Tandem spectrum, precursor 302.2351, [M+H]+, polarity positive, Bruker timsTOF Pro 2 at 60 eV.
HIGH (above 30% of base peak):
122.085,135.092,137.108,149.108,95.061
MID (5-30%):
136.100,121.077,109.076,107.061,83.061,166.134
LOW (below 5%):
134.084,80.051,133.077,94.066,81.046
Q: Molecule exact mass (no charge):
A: 301.2266
Q: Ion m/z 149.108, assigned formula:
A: C9H13N2+
Q: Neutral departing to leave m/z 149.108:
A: C8H15N3
Q: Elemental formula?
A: C17H27N5
Q: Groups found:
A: secondary amine, imidazole, pyrazole
Q: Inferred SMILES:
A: Cc1cn2c(n1)C(CNCc1c[nH]nc1C(C)(C)C)CCC2
